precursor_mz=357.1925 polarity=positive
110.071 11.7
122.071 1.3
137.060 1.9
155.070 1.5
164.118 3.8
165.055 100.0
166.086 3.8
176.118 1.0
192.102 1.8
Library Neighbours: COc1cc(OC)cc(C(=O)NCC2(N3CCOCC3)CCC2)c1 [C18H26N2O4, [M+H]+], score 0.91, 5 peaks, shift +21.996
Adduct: [M+H]+
Neutral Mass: 356.1848
Formula: C19H24N4O3
Precursor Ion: C19H25N4O3+
Rdbe: 10
Groups: amide; methoxy; benzene ring; piperidine; pyrimidine
Smiles: COc1ccc(C(=O)N2CCC(Nc3ccnc(C)n3)CC2)cc1OC
Instrument: Orbitrap ID-X
Collision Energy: NCE 45%
